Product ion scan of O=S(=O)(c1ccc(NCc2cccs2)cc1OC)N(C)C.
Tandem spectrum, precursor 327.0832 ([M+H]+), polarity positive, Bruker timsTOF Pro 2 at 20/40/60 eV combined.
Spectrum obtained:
- ABUNDANT (>30%): 97.011 [C5H5S+]	282.026 [C12H12NO3S2+]
- LESS ABUNDANT (5-30%): 234.059	184.077	188.053 [C11H10NS+]
- LOW ABUNDANCE (<5%): 99.006	284.022	161.042
Collision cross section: 174.8
